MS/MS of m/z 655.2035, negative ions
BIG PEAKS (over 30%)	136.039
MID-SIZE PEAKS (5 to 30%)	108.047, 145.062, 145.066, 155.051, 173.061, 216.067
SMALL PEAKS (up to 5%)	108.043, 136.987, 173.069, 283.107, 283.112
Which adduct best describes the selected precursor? [2M-H]-. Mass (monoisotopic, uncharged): 328.1059. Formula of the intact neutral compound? C17H16N2O5. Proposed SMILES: O=C(NC(C(=O)O)c1ccc2c(c1)CCO2)c1cc(C2CC2)no1. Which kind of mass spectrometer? Bruker timsTOF Pro 2. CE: 60 eV. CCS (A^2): 253.3.
